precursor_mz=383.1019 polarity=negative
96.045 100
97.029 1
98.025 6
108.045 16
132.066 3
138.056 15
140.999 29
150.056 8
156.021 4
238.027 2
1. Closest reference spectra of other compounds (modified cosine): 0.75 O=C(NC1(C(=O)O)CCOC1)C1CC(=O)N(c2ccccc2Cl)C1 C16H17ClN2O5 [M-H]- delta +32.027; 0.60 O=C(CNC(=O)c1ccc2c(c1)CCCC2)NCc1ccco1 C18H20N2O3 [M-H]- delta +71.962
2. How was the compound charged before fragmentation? [M-H]-
3. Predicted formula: C17H21ClN2O6
4. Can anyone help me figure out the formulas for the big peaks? 138.056 C7H8NO2-, 108.045 C6H6NO-, 96.045 C5H6NO-
5. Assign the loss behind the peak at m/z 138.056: C10H12ClNO4
6. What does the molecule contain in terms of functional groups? carboxylic acid; amide; lactam; methoxy; benzene ring; aryl chloride
7. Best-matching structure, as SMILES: COCC(C)(NC(=O)C1CC(=O)N(c2cc(Cl)ccc2OC)C1)C(=O)O
8. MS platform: Bruker timsTOF Pro 2
9. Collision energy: 40 eV
10. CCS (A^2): 192.1
